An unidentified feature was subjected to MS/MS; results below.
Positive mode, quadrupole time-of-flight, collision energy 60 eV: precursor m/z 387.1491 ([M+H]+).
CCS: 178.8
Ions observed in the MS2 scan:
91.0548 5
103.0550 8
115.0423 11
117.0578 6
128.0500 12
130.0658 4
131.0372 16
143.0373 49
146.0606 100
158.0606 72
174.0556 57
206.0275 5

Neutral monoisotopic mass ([M+H]+): 387.1491 - 1.0073 = 386.1418 Da
Taking C19H22N4O3S from the 121 candidates at 10 ppm (+1.5 ppm error, RDBE 11).
Taking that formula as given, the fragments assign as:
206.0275 C10H8NO2S+, loss of C9H15N3O
158.0606 C10H8NO+, loss of C9H15N3O2S
146.0606 C9H8NO+, loss of C10H15N3O2S
130.0658 C9H8N+, loss of C10H15N3O3S
128.0500 C9H6N+, loss of C10H17N3O3S
117.0578 C8H7N+, loss of C11H16N3O3S
115.0423 C8H5N+, loss of C11H18N3O3S
Proposed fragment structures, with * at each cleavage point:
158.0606 *c1ccc(OC)c2cccnc12
146.0606 *Oc1ccc(*)c2ncccc12
130.0658 *c1ccc(*)c2ncccc12
128.0500 *c1ccc(*)c2ncccc12
Taken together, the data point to COc1ccc(S(=O)(=O)N2CCCCC2c2ccnn2C)c2ncccc12 (C19H22N4O3S).
